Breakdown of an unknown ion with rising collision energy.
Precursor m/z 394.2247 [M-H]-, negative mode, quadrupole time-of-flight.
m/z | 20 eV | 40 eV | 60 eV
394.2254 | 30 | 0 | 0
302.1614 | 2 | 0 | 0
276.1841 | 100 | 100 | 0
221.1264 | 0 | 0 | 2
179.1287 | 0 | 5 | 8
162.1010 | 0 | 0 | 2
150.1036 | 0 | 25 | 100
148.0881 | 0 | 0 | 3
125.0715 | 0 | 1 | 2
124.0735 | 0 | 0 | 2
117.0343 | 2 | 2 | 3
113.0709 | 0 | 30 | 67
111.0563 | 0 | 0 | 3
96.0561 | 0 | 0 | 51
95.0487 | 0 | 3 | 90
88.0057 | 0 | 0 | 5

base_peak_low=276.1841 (C14H22N5O-); base_peak_high=150.1036 (C8H12N3-)
Product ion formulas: 276.1841 C14H22N5O-; 150.1036 C8H12N3-; 113.0709 C5H9N2O-; 96.0561 C4H6N3-; 95.0487 C6H7O-. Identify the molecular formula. C22H29N5O2. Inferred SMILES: O=C(Cc1ccccc1)N1CCCC1C(=O)NCCc1nnc2n1CCCCC2. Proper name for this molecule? 1-(2-phenylacetyl)-N-(2-{5H,6H,7H,8H,9H-[1,2,4]triazolo[4,3-a]azepin-3-yl}ethyl)pyrrolidine-2-carboxamide.
